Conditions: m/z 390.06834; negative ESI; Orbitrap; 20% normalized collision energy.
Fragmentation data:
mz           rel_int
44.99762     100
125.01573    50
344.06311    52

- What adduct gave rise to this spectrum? [M+HCOO]-
- Write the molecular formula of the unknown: C17H16ClN3OS
- What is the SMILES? Cn1nc(-c2cccs2)cc1CNC(=O)Cc1ccccc1Cl
